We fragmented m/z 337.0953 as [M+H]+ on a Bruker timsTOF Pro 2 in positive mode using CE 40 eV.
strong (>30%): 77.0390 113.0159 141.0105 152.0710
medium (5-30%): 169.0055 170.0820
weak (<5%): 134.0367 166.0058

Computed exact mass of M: 336.0877
What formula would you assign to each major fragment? 169.0055 C8H6ClO2+, 152.0710 C8H10NO2+, 141.0105 C7H6ClO+, 113.0159 C6H6Cl+, 77.0390 C6H5+
Loss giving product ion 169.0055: C8H12N2O2
Deduce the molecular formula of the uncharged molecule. C16H17ClN2O4
Functional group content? carboxylic acid, amide, benzene ring, aryl chloride
Record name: 2-[(5-tert-butyl-1,2-oxazol-3-yl)formamido]-2-(4-chlorophenyl)acetic acid
Tentative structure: CC(C)(C)c1cc(C(=O)NC(C(=O)O)c2ccc(Cl)cc2)no1
